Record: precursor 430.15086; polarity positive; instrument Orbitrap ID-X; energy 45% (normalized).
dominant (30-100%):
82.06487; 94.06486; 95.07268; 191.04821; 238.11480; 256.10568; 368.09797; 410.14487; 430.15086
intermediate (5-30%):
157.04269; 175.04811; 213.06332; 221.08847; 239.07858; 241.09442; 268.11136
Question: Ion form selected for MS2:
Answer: [M+H]+
Question: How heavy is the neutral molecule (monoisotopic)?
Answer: 429.1446
Question: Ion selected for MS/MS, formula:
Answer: C18H23F3N5O2S+
Question: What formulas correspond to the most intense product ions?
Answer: 410.14487 C18H22F2N5O2S+, 256.10568 C12H13F3N3+, 82.06487 C5H8N+
Question: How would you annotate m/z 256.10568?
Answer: C12H13F3N3+
Question: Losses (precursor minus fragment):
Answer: FH (hydrogen fluoride) to 410.14487
Question: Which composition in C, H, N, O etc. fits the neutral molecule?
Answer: C18H22F3N5O2S
Question: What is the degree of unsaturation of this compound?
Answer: 9
Question: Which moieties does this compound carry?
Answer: aniline nitrogen, sulfonamide, pyridine, pyrrolidine, imidazole, trifluoromethyl
Question: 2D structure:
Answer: CC(C)n1cnc(S(=O)(=O)N2CCC3CN(c4ccc(C(F)(F)F)cn4)CC32)c1
